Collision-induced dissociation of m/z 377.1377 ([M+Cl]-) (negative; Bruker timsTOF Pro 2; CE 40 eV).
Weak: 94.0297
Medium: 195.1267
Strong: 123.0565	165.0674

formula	C18H22N4O3
fragments	165.0674 C8H9N2O2-, 123.0565 C6H7N2O-, 94.0297 C5H4NO-
smiles	C1CC(Oc2ccnc(CNC(C)=O)c2)CN1C(=O)c1[nH]ccc1C
